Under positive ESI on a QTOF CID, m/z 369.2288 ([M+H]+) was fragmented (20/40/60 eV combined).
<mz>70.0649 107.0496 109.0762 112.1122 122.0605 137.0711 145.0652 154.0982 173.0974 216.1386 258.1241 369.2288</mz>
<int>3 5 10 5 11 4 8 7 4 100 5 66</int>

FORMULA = C21H28N4O2
FRAGMENTS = 216.1386 C14H18NO+; 122.0605 C7H8NO+; 109.0762 C6H9N2+
SMILES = Cc1nn(C)cc1CC(=O)NC1CC2(CCN(C)CC2)Oc2ccccc21
NAME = 2-(1,3-dimethyl-1H-pyrazol-4-yl)-N-{1'-methyl-3,4-dihydrospiro[1-benzopyran-2,4'-piperidin]-4-yl}acetamide
